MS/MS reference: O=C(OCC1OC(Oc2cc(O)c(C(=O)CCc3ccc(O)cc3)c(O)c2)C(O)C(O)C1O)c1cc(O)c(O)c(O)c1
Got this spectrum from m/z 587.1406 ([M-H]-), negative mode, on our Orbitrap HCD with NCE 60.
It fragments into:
81.034 12
119.050 19
123.009 7
123.045 40
124.017 9
125.024 86
151.003 6
167.035 100
169.014 57
179.035 9
211.025 7
273.077 10
